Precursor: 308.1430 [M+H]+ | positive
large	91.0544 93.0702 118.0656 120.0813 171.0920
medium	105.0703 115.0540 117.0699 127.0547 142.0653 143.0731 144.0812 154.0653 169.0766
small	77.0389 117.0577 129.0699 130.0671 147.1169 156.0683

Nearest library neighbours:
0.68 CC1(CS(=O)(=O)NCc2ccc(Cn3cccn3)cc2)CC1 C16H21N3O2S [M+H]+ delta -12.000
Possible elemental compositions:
C9H20F3N3O5 (+0.7 ppm), C15H21N3O2S (+0.9 ppm), C10H16F3N7O (-3.6 ppm), C7H17F4N7O2 (-7.4 ppm); 31 CHNOPSFCl formulas within 10 ppm
Which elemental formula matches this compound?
C15H21N3O2S
What's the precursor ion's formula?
C15H22N3O2S+
What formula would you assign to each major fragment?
171.0920 C11H11N2+; 120.0813 C8H10N+; 118.0656 C8H8N+; 93.0702 C7H9+; 91.0544 C7H7+
Annotated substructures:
sulfonamide; benzene ring; pyrazole
What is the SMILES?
CCCCS(=O)(=O)NCc1ccccc1Cn1cccn1
Instrument:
Bruker timsTOF Pro 2
Energy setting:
40 eV
Collision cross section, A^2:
168.4
